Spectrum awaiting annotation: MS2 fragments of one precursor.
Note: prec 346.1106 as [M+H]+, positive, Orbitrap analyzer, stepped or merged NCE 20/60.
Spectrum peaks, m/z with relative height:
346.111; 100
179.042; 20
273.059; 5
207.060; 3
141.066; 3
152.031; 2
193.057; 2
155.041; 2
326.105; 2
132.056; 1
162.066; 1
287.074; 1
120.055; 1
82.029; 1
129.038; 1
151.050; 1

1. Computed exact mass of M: 345.1037
2. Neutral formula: C16H13F2N5O2
3. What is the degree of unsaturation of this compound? 12
4. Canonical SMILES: COC(=O)c1cnn(-c2cc(Nc3c(F)cccc3F)ncn2)c1C
